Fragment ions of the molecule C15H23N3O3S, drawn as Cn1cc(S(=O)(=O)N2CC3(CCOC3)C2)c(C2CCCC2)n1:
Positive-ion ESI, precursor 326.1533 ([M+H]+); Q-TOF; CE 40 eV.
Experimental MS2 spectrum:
s (30-100%) | 326.154 [C15H24N3O3S+] 145.007 [C4H5N2O2S+] 109.077 [C6H9N2+]
m (5-30%) | 242.097 [C10H16N3O2S+] 213.070 [C9H13N2O2S+] 204.139 149.108 [C9H13N2+] 117.996 [C3H4NO2S+]
Ion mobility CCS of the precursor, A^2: 182.1
